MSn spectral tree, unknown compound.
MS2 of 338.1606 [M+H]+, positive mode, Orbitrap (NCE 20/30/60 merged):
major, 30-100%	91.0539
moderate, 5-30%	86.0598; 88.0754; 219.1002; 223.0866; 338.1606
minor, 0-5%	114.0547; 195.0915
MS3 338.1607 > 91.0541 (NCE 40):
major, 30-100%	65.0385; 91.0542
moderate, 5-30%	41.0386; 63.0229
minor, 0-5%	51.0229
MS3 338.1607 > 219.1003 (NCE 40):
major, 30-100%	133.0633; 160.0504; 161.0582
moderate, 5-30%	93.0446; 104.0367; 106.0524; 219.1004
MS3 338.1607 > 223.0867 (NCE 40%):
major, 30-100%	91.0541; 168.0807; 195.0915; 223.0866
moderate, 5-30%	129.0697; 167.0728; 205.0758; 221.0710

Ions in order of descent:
C18H20N5O2+ -(C11H13N5O2)-> C7H7+
FORMULA	C18H19N5O2
SMILES	O=C(c1nnn(Cc2ccccc2)c1-n1cccc1)N1CCOCC1
